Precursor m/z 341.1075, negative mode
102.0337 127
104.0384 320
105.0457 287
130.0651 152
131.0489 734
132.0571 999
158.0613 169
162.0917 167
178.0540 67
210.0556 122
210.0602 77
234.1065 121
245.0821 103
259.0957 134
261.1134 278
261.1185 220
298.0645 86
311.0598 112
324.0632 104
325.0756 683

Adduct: [M-H]-
Formula: C17H18N4O2S
Precursor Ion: C17H17N4O2S-
Fragments: 325.0756 C16H13N4O2S-, 311.0598 C15H11N4O2S-, 298.0645 C15H12N3O2S-, 210.0602 C10H12NO2S-, 132.0571 C7H6N3-, 130.0651 C9H8N-, 102.0337 C7H4N-
Smiles: O=S(=O)(Nc1ccc2[nH]ncc2c1)c1ccc2c(c1)N(C)CCC2
Instrument: Bruker timsTOF Pro 2
Collision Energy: 60 eV
Ccs: 182.1
